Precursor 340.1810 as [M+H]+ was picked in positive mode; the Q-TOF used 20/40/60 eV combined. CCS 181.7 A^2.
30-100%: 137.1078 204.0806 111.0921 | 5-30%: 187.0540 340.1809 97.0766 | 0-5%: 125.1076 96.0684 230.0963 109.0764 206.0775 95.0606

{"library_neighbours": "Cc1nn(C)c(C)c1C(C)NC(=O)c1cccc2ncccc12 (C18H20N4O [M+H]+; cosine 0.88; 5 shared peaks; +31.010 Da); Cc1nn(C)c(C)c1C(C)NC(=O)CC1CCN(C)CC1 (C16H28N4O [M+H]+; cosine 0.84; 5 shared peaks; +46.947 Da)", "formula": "C15H25N5O2S", "fragments": "230.0963 C9H16N3O2S+, 137.1078 C8H13N2+, 125.1076 C7H13N2+, 111.0921 C6H11N2+, 109.0764 C6H9N2+, 97.0766 C5H9N2+, 96.0684 C5H8N2+, 95.0606 C5H7N2+", "smiles": "CCn1nc(C)c(S(=O)(=O)NC(C)c2c(C)nn(C)c2C)c1C", "name": "1-ethyl-3,5-dimethyl-N-[1-(1,3,5-trimethyl-1H-pyrazol-4-yl)ethyl]-1H-pyrazole-4-sulfonamide"}
